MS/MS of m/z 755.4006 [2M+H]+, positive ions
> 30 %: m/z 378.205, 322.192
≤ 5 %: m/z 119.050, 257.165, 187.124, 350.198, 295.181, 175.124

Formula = C20H23N7O
Fragments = 378.205 C20H24N7O+; 119.050 C8H7O+
Groups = amide; benzene ring; pyrrolidine
Smiles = Cc1cccc(C(=O)NCC23CCCC2CN(c2ccc4nnnn4n2)C3)c1
Instrument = Bruker timsTOF Pro 2
Collision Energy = 40 eV
Ccs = 267.6
